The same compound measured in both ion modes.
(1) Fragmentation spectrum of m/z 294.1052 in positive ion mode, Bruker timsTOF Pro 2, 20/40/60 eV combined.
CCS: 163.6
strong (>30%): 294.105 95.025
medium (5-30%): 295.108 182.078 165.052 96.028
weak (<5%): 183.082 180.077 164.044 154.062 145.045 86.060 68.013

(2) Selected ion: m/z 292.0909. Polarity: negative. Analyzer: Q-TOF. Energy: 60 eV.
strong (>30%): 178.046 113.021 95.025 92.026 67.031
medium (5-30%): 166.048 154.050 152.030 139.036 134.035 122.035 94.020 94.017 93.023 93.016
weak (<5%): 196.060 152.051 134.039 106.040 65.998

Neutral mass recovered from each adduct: 293.0979 from 294.1052 as [M+H]+, 293.0982 from 292.0909 as [M-H]-.
From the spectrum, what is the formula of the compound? C14H13F2N3O2. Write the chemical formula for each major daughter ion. from the [M-H]- precursor, 178.046 C10H6F2N-, 139.036 C8H5F2-, 113.021 C6H3F2-, 95.025 C4H3N2O-, 92.026 C4H2N3-. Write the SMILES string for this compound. O=C(c1cn[nH]c1)N1CC(O)CC1c1ccc(F)c(F)c1.
